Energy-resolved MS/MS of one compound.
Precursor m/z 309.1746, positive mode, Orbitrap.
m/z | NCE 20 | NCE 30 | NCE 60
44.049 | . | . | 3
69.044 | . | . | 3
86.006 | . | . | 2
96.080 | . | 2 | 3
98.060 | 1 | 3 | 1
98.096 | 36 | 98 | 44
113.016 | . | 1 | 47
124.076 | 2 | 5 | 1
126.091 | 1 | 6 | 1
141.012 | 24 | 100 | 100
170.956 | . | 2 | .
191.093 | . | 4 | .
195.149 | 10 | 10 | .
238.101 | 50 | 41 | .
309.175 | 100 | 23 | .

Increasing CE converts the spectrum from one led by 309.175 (C15H25N4OS+) to one led by 141.012 (C5H5N2OS+).
- Anyone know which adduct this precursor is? [M+H]+
- Determine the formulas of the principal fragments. 238.101 C11H16N3OS+; 195.149 C11H19N2O+; 141.012 C5H5N2OS+; 113.016 C4H5N2S+; 98.096 C6H12N+
- Molecular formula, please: C15H24N4OS
- Molecular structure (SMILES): CNc1ncc(C(=O)N2CCCC(N3CCCC3)CC2)s1
